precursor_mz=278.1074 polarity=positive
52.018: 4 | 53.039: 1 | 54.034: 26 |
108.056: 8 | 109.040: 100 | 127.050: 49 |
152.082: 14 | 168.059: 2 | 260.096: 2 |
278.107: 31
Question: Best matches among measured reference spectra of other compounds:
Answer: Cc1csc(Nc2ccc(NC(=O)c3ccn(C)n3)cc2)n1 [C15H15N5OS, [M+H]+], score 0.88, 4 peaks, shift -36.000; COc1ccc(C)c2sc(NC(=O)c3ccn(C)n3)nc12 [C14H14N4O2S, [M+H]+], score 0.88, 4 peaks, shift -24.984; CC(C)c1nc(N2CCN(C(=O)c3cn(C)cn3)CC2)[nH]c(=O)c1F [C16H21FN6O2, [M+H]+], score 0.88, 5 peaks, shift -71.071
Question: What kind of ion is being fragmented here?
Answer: [M+H]+
Question: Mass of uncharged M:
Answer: 277.0997
Question: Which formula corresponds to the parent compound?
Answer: C12H15N5OS
Question: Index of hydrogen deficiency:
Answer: 8
Question: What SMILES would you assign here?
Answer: c1(C(=O)N2CCN(c3nccs3)CC2)ccn(C)n1
Question: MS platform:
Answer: Orbitrap ID-X, MSn scans merged into one pseudo-MS2
Question: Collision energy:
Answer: NCE 20/30/40/60 merged
